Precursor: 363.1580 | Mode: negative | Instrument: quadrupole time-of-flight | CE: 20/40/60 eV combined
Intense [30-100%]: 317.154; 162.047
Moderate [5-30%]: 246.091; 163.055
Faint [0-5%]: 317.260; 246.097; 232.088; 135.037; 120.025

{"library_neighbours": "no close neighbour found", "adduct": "[M+HCOO]-", "candidate_formulas": "C15H27FN2S2 (-0.5 ppm), C20H21F3 (+0.8 ppm), C15H19FN6O (-2.0 ppm), C13H26F3O3P (+8.3 ppm), C12H22F4N2O3 (+9.9 ppm); 34 CHNOPSFCl formulas within 10 ppm", "formula": "C15H19FN6O", "fragments": "317.154 C15H18FN6O-", "smiles": "CC(C)n1nnnc1-c1ccc(NCC(=O)NC2CC2)cc1F"}
